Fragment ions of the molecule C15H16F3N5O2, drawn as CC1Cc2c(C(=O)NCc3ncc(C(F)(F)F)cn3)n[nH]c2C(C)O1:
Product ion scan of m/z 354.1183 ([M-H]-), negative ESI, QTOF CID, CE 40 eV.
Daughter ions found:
peak 105.0453 I=3 C6H5N2-, peak 107.0614 I=15 C6H7N2-, peak 120.0079 I=5 C6H2NO2-
peak 136.0329 I=3, peak 156.0377 I=52 C6H4F2N3-, peak 157.0357 I=6
peak 159.0140 I=4, peak 162.0687 I=5, peak 175.0124 I=100
peak 176.0454 I=13 C8H6N3O2-, peak 202.0160 I=8, peak 202.0205 I=11
peak 202.0271 I=14, peak 243.0631 I=9, peak 270.0841 I=6
peak 284.1033 I=5, peak 290.0868 I=9, peak 309.0752 I=3
peak 309.0891 I=7, peak 354.1184 I=3 C15H15F3N5O2-
